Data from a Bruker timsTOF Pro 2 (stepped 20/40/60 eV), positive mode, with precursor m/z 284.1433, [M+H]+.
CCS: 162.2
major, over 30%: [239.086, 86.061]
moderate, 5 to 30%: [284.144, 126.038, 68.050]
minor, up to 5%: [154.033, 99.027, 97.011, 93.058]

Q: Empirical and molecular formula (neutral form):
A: C13H21N3O2S
Q: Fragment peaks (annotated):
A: 239.086 C11H15N2O2S+, 126.038 C6H8NS+, 86.061 C4H8NO+, 68.050 C4H6N+
Q: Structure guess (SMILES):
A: C(NC(=O)C1CC(O)CN1)C(c1cccs1)N(C)C
